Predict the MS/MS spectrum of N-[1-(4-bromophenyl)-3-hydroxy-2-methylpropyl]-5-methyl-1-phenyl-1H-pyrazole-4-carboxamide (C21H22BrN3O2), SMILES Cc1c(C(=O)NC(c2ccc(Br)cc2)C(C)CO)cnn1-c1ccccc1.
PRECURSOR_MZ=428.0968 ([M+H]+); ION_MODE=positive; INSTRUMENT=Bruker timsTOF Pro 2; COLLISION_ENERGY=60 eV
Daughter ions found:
intense, > 30 %: [168.9652 [C7H6Br+], 185.0715 [C11H9N2O+]]
moderate, 5–30 %: [90.0465, 115.0548, 116.0499, 118.0656, 129.0704 [C10H9+], 130.0659, 130.0781 [C10H10+], 145.0524, 156.0693 [C10H8N2+], 157.0773 [C10H9N2+], 159.0926 [C10H11N2+], 202.0983 [C11H12N3O+]]
faint, ≤ 5 %: [89.0392, 133.0751, 142.0532 [C9H6N2+], 158.0604]
CCS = 201.2
